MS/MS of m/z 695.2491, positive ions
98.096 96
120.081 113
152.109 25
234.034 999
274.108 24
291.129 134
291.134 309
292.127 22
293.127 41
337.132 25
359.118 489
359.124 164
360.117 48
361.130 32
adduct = [2M+Na]+
formula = C14H19F3N2O4
rdbe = 5
groups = carboxylic acid, amide, lactam, trifluoromethyl
smiles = O=C(NC1(C(=O)O)CCCCC1)C1CC(=O)N(CC(F)(F)F)C1
instrument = Bruker timsTOF Pro 2
collision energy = 60 eV
ccs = 241.7
